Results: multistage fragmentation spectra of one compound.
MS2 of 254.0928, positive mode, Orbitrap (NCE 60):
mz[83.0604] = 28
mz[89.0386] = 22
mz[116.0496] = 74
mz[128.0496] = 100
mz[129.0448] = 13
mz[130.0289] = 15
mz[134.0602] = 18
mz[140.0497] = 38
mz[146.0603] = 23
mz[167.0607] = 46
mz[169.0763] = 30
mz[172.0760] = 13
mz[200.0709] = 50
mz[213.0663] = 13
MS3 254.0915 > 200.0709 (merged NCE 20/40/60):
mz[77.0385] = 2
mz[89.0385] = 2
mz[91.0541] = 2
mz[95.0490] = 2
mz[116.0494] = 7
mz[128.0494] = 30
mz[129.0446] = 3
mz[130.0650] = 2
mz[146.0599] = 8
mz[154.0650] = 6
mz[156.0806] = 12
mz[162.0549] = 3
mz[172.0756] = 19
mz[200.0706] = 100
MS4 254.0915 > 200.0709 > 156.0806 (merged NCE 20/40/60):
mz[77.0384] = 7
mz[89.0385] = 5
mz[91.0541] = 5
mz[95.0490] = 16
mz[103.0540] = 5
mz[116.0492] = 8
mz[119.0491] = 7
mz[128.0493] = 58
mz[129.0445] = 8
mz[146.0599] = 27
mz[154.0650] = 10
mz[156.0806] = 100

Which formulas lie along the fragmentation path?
C14H12N3O2+ -(C2H2N2)-> C12H10NO2+ -(CO2)-> C11H10N+
The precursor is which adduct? [M+H]+. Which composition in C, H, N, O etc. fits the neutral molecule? C14H11N3O2. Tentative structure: Cc1nccn1-c1cc(C(=O)O)c2ccccc2n1. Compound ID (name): 2-(2-methyl-1H-imidazol-1-yl)quinoline-4-carboxylic acid.
